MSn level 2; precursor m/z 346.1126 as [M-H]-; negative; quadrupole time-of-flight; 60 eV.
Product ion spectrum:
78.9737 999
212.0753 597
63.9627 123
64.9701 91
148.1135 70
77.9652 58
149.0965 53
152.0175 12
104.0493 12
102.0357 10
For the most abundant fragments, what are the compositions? 212.0753 C10H14NO2S-, 78.9737 HNO2S-, 63.9627 O2S-
How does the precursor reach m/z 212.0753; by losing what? C8H6O2
Assigned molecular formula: C18H21NO4S
Degree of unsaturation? 9
Proposed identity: 4-[(2,3,5,6-tetramethylbenzenesulfonamido)methyl]benzoic acid
Predicted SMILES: Cc1cc(C)c(C)c(S(=O)(=O)NCc2ccc(C(=O)O)cc2)c1C
